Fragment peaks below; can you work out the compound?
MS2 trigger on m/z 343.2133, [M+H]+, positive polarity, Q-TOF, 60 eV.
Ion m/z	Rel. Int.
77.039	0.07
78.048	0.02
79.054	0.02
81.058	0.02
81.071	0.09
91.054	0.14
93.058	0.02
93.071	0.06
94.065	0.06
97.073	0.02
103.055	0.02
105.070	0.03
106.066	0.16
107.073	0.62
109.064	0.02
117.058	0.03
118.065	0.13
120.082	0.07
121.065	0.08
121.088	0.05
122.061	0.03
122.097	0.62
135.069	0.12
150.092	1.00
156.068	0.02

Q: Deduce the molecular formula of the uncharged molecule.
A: C19H26N4O2
Q: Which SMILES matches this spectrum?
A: c1(C)nc(OC)cc(C)c1CN1CC2CCCC2(c2nnc(C)o2)C1
